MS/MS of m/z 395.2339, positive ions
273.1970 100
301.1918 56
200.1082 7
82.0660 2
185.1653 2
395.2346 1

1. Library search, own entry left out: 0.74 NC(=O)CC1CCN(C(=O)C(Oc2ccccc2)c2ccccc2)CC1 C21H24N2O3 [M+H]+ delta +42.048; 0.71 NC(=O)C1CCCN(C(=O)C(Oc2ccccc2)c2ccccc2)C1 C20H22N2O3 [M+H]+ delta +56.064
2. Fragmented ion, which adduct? [M+H]+
3. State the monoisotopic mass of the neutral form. 394.2256
4. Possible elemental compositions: C18H36Cl2N4O (0.0 ppm), C24H30N2O3 (+2.5 ppm), C19H36FO5P (-4.6 ppm), C18H35ClN2O5 (+8.1 ppm); 54 CHNOPSFCl formulas within 10 ppm
5. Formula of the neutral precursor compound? C24H30N2O3
6. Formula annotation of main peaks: 301.1918 C18H25N2O2+; 273.1970 C17H25N2O+; 200.1082 C13H14NO+
7. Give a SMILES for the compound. CCCCC(=O)NC1CCN(C(=O)C(Oc2ccccc2)c2ccccc2)CC1
8. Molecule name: N-[1-(2-phenoxy-2-phenylacetyl)piperidin-4-yl]pentanamide
9. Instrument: Bruker timsTOF Pro 2
10. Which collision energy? 20 eV
11. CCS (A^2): 196.9
